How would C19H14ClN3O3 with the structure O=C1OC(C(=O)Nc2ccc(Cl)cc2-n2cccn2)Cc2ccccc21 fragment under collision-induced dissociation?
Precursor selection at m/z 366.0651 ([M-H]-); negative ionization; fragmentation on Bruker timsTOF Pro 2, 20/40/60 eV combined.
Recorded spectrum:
big peaks (above 30% of base peak): m/z 192.034; 322.075
mid-size peaks (5-30%): m/z 145.029; 173.023; 294.081; 366.066
small peaks (below 5%): m/z 155.049; 156.056; 191.024; 244.028; 286.100; 304.062
